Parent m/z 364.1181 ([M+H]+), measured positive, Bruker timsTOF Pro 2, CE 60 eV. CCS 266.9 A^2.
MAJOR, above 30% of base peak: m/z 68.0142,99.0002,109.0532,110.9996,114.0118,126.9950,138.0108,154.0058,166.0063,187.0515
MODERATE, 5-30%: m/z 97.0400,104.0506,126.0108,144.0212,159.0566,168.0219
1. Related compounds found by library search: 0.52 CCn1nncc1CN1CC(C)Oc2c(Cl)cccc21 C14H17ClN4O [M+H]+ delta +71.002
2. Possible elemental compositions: C16H18ClN5O3 (+2.8 ppm), C11H18FN7O4S (-4.6 ppm), C12H22ClF3N3O2P (+5.0 ppm), C12H22N5O4PS (-6.0 ppm), C14H17F4N5S (-9.0 ppm); 104 CHNOPSFCl formulas within 10 ppm
3. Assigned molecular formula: C16H18ClN5O3
4. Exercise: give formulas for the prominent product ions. 168.0219 C8H7ClNO+; 166.0063 C8H5ClNO+; 154.0058 C7H5ClNO+; 138.0108 C7H5ClN+; 126.9950 C6H4ClO+; 114.0118 C5H5ClN+; 110.9996 C6H4Cl+; 99.0002 C5H4Cl+
5. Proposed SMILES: NC(=O)Cn1cc(C(=O)Nc2cc(Cl)ccc2OCC2CCC2)nn1
